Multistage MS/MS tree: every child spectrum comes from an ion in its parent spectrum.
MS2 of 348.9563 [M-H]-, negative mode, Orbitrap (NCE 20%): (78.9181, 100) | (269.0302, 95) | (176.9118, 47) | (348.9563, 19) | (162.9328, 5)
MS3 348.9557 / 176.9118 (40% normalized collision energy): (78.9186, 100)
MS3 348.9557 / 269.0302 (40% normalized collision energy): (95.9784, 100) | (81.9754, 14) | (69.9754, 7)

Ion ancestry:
C10H8BrF2N4OS-, minus C7H6F2N2O gives C3H2BrN2S-
C10H8BrF2N4OS-, minus BrH gives C10H7F2N4OS-
- State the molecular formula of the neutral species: C10H9BrF2N4OS
- Structure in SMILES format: Cc1cc(C(F)F)nn1CC(=O)Nc1ncc(Br)s1
